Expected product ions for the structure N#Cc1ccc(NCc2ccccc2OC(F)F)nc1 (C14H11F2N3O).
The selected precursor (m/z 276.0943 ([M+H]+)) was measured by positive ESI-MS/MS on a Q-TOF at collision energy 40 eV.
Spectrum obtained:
# mass, I(rel) (%), assignment
77.0389, 9, C6H5+
79.0545, 7, C6H7+
83.0294, 8, 
91.0542, 4, C7H7+
103.0294, 17, C6H3N2+
107.0495, 39, C7H7O+
109.0451, 100, C7H6F+
130.0402, 5, C7H4N3+
132.0564, 3, 
157.0464, 7, C8H7F2O+
Ion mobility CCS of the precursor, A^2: 159.9
